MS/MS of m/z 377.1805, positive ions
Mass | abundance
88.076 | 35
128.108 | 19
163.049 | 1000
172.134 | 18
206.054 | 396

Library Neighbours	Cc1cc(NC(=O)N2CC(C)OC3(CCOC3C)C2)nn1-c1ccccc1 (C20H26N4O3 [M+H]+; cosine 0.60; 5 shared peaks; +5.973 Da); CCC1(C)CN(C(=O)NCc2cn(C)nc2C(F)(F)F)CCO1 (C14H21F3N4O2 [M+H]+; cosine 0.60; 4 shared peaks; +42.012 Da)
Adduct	[M+H]+
Neutral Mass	376.1722
Formula	C16H23F3N4O3
Precursor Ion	C16H24F3N4O3+
Smiles	CC1CN(C(=O)NCc2nccn2CC(F)(F)F)CC2(CCOC2C)O1
Instrument	Bruker timsTOF Pro 2
Collision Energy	40 eV
Ccs	187.5
